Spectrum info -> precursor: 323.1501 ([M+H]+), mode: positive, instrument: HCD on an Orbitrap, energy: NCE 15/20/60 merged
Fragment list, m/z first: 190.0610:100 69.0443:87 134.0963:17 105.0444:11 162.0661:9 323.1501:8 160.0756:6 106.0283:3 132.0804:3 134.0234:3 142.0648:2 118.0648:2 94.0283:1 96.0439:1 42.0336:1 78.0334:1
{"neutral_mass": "322.1430", "formula": "C18H18N4O2", "groups": "amide; benzene ring", "smiles": "Cc1nc(Cn2cccc2C(=O)N2c3ccccc3CC2C)no1", "name": "2-METHYL-1-{1-[(5-METHYL-1,2,4-OXADIAZOL-3-YL)METHYL]-1H-PYRROLE-2-CARBONYL}-2,3-DIHYDRO-1H-INDOLE"}
